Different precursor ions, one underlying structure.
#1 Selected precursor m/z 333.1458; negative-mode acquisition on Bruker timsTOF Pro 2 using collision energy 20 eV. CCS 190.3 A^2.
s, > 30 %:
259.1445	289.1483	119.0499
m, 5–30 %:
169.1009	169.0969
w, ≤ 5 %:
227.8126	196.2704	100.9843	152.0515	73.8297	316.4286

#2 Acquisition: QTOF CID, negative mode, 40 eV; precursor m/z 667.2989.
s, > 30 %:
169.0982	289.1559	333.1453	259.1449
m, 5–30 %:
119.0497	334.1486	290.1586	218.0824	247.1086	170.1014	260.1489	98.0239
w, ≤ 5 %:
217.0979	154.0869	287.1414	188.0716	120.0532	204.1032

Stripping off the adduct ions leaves 334.1531 from 333.1458 as [M-H]-, 334.1531 from 667.2989 as [2M-H]-.
{"formula": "C17H22N2O5", "fragments": "from the [M-H]- precursor, 259.1445 C15H19N2O2-; 119.0499 C8H7O-", "name": "2-methoxy-5-({[5-oxo-1-(propan-2-yl)pyrrolidin-3-yl]formamido}methyl)benzoic acid", "smiles": "COc1ccc(CNC(=O)C2CC(=O)N(C(C)C)C2)cc1C(=O)O"}
